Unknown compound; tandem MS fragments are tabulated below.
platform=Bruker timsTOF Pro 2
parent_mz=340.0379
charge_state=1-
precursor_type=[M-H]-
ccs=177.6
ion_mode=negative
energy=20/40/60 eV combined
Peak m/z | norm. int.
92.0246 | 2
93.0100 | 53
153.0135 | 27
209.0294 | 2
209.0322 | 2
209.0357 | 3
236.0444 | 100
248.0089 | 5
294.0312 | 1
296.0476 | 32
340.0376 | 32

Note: [M-H]- assumed; M = 340.0379 + 1.0073 = 341.0452 Da.
Mass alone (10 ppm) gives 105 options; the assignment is C14H10F3N3O2S, error +1.7 ppm, RDBE 10.
Fragments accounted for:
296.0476 C13H9F3N3S-, loss of CO2
248.0089 C11H4F2N3S-, loss of C3H5FO2
236.0444 C11H5F3N3-, loss of C3H4O2S
209.0357 C12H5N2O2-, loss of C2H4F3NS
93.0100 C4HN2O-, loss of C10H8F3NOS
What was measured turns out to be O=C(Nc1cccc(C(F)(F)F)c1)c1cnc2n(c1=O)CCS2, i.e. C14H10F3N3O2S.
